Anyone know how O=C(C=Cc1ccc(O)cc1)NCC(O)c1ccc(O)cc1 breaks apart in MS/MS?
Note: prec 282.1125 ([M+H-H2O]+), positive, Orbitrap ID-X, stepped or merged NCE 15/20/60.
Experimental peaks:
147.0439 100 C9H7O2+
119.0489 56 C8H7O+
91.0540 42 C7H7+
282.1130 19 C17H16NO3+
65.0384 2 C5H5+
145.0647 2 C10H9O+
